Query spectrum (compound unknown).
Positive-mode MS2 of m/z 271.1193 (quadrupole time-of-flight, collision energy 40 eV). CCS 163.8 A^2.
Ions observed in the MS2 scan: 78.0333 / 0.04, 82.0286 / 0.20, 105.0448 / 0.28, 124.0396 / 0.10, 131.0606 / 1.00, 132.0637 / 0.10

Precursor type [M+H]+; M(neutral) = 271.1193 - 1.0073 = 270.1120 Da.
Note: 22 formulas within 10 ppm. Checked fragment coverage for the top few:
C6H16ClFN8O +0.2 ppm, 70%
C14H14N4O2 +1.3 ppm, 100%
C11H15FN4O3 -2.9 ppm, 100%
C9H15ClN8 +4.5 ppm, 94%
C12H19N2O3P -4.8 ppm, 100%
Parsimony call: C14H14N4O2 (+1.3 ppm, RDBE 10) beats C11H15FN4O3, which covers the fragments equally but needs more heteroatom kinds.
Assigned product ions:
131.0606 C8H7N2+, loss of C6H8N2O2
124.0396 C6H6NO2+, loss of C8H9N3
105.0448 C6H5N2+, loss of C8H10N2O2
82.0286 C4H4NO+, loss of C10H11N3O
78.0333 C5H4N+, loss of C9H11N3O2
These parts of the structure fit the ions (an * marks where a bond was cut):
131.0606 *Cc1cn2ccccc2n1
124.0396 *C(=O)c1c(C)noc1C
Formula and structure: C14H14N4O2; Cc1noc(C)c1C(=O)NCc1cn2ccccc2n1
